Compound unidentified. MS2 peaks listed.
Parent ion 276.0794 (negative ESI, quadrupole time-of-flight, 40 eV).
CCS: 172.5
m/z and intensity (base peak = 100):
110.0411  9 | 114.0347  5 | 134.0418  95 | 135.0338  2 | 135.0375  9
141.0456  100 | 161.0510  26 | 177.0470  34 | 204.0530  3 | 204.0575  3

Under [M-H]-, neutral M equals 276.0794 + 1.0073 = 277.0867 Da.
Elemental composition C13H12FN3O3 (+1.5 ppm, RDBE 9), picked from 33 formulas within 10 ppm.
Main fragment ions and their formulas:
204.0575 C10H7FN3O-, loss of C3H4O2
161.0510 C9H6FN2-, loss of C4H5NO3
141.0456 C9H5N2-, loss of C4H6FNO3
Q: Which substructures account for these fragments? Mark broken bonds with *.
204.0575 *NC(=O)c1cnn(-c2ccccc2F)c1
161.0510 *c1cnn(-c2ccccc2F)c1
141.0456 *c1cnn(-c2ccccc2*)c1
The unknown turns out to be 3-{[1-(2-fluorophenyl)-1H-pyrazol-4-yl]formamido}propanoic acid; its formula is C13H12FN3O3 and its SMILES is O=C(O)CCNC(=O)c1cnn(-c2ccccc2F)c1.
